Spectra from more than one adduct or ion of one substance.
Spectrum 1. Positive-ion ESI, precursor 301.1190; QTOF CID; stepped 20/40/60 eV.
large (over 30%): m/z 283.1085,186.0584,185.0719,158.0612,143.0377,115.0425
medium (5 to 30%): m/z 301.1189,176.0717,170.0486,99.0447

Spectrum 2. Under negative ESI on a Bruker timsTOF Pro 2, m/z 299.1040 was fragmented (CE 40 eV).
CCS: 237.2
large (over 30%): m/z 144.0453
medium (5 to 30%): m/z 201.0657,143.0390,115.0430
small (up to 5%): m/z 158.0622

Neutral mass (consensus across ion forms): 300.1117 from 301.1190 as [M+H]+; 300.1113 from 299.1040 as [M-H]-
{"formula": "C16H16N2O4", "fragments": "from the [M-H]- precursor, 201.0657 C11H9N2O2-, 144.0453 C9H6NO-, 143.0390 C9H5NO-, 115.0430 C8H5N-", "smiles": "COc1nc(C(=O)NCC2(C(=O)O)CC2)cc2ccccc12", "name": "1-{[(1-methoxyisoquinolin-3-yl)formamido]methyl}cyclopropane-1-carboxylic acid"}
